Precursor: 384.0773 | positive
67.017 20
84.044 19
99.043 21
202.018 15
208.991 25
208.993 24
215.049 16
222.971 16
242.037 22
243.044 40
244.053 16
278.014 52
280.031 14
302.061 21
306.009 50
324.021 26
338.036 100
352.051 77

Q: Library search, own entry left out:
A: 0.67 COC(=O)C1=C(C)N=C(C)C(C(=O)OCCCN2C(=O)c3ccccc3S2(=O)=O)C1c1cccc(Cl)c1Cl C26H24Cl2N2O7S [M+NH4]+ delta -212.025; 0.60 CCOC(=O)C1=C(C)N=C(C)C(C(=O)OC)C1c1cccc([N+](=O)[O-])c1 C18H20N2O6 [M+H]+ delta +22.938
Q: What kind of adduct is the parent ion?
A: [M+H]+
Q: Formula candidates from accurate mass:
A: C10H19ClN7O3PS (+1.0 ppm), C18H19Cl2NO4 (+2.4 ppm), C16H21Cl2F2NOS (+2.9 ppm), C12H21Cl2F2NO6 (-3.6 ppm), C15H15FN3O6P (+4.6 ppm); 83 CHNOPSFCl formulas within 5 ppm
Q: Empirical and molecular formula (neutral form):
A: C18H19Cl2NO4
Q: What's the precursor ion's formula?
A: C18H20Cl2NO4+
Q: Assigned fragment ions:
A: 352.051 C17H16Cl2NO3+; 338.036 C16H14Cl2NO3+; 278.014 C14H10Cl2NO+
Q: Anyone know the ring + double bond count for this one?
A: 9
Q: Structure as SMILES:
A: CCOC(=O)C1=C(C)NC(C)=C(C(=O)OC)C1c1cccc(Cl)c1Cl
Q: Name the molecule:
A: felodipine
Q: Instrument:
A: Orbitrap ID-X
Q: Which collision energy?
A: NCE 20/30/60 merged
